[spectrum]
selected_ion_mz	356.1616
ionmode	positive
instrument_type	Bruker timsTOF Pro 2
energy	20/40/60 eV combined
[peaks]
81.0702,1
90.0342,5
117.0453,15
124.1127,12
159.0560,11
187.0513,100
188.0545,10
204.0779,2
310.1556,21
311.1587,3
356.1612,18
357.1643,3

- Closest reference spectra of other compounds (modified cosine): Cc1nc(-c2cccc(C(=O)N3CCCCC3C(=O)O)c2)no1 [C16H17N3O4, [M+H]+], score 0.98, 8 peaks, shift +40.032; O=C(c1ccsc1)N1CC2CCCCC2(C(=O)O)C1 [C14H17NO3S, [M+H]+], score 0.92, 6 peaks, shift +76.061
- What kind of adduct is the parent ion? [M+H]+
- Neutral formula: C19H21N3O4
- Fragment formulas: 310.1556 C18H20N3O2+, 187.0513 C10H7N2O2+, 159.0560 C9H7N2O+, 124.1127 C8H14N+, 117.0453 C7H5N2+
- What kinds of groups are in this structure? carboxylic acid, amide, benzene ring, pyrrolidine
- Structure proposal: C12CCCCC1CC(C(=O)O)N2C(=O)c1cccc(-c2noc(C)n2)c1
